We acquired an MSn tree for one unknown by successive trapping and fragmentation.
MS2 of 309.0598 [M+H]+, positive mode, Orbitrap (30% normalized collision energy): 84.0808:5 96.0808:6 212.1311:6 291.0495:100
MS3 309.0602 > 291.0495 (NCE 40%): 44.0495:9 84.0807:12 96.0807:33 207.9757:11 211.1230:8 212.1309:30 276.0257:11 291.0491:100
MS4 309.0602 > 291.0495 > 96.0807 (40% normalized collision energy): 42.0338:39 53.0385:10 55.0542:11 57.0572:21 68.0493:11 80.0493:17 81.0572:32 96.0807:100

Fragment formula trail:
C14H18BrN2O+ -(H2O)-> C14H16BrN2+ -(C8H6BrN)-> C6H10N+
1. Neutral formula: C14H17BrN2O
2. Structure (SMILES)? CN1CCCC1C(O)c1c[nH]c2ccc(Br)cc12
3. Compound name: (S)-(5-bromo-1H-indol-3-yl)((R)-1-methylpyrrolidin-2-yl)methanol
